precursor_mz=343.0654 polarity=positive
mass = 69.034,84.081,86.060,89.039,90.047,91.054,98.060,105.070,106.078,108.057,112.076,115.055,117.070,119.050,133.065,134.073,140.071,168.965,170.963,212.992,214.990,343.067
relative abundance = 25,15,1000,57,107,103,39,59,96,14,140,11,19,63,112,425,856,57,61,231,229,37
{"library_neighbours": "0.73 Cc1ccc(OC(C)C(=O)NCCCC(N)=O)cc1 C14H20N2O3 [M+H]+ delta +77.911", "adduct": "[M+H]+", "formula": "C14H19BrN2O3", "precursor_ion": "C14H20BrN2O3+", "rdbe": "6", "groups": "amide; benzene ring; aryl bromide", "smiles": "Cc1ccc(OC(C)C(=O)NCCCC(N)=O)c(Br)c1", "instrument": "Bruker timsTOF Pro 2", "collision_energy": "20/40/60 eV combined", "ccs": "170.9"}
